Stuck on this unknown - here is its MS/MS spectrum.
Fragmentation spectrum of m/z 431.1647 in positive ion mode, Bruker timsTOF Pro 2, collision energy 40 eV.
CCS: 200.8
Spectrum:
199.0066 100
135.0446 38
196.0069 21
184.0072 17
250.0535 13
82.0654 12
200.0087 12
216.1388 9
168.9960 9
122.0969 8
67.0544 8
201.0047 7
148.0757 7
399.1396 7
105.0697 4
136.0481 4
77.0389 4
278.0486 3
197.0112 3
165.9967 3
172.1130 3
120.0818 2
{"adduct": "[M+H]+", "neutral_mass": "430.1562", "precursor_ion": "C22H27N2O5S+", "formula": "C22H26N2O5S", "groups": "ester, amide, methoxy, sulfonamide, benzene ring, piperidine", "smiles": "COC(=O)c1ccccc1S(=O)(=O)N1CCC(C(=O)Nc2cc(C)ccc2C)CC1", "name": "methyl 2-({4-[(2,5-dimethylphenyl)carbamoyl]piperidin-1-yl}sulfonyl)benzoate"}
